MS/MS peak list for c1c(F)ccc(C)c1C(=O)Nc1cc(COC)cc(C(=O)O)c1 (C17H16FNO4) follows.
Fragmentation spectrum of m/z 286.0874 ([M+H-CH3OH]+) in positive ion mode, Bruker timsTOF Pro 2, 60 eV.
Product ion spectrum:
+++ (> 30 %): m/z 83.0303 109.0458 [C7H6F+]
++ (5–30 %): m/z 89.0401 92.0498 [C6H6N+] 130.0296 137.0405 [C8H6FO+] 165.0698 183.0621 196.0687
+ (≤ 5 %): m/z 75.0232 [C6H3+] 77.0397 102.0350 104.0496 [C7H6N+] 120.0445 [C7H6NO+] 170.0529 178.0657
Ion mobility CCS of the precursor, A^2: 180.6
